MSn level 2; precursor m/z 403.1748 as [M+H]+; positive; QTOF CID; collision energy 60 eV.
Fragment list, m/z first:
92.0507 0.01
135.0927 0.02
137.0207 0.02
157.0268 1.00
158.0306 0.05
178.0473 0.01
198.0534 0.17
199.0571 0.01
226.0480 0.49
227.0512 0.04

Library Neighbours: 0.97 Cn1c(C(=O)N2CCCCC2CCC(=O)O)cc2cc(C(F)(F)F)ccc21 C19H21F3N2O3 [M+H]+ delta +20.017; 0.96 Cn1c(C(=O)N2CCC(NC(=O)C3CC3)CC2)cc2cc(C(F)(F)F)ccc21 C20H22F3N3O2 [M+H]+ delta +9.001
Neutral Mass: 402.1667
Formula: C21H21F3N4O
Rdbe: 12
Name: 1-methyl-2-[4-(4-methylpyridin-2-yl)piperazine-1-carbonyl]-5-(trifluoromethyl)-1H-indole
Smiles: Cc1ccnc(N2CCN(C(=O)c3cc4cc(C(F)(F)F)ccc4n3C)CC2)c1
